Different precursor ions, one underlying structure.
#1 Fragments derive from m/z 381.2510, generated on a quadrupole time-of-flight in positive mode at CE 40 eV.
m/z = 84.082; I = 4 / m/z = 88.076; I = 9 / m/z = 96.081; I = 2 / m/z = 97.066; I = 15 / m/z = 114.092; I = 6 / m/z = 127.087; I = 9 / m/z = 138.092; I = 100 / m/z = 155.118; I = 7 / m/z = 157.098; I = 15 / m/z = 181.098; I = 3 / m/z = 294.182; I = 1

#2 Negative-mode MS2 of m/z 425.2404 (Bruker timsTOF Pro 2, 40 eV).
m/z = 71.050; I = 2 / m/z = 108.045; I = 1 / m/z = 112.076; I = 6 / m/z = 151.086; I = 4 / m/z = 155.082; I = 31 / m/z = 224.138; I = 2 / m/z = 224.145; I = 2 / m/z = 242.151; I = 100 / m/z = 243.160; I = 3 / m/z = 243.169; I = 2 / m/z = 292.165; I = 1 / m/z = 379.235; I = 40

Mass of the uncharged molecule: 380.2437 from 381.2510 as [M+H]+, 380.2422 from 425.2404 as [M+HCOO]-.
{"formula": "C19H32N4O4", "fragments": "from the [M+H]+ precursor, 157.098 C7H13N2O2+, 138.092 C8H12NO+, 127.087 C6H11N2O+, 97.066 C6H9O+, 88.076 C4H10NO+", "smiles": "C1CCCC2C(NC(=O)NCC3(N4CCOCC4)CCOCC3)CC(=O)N12"}
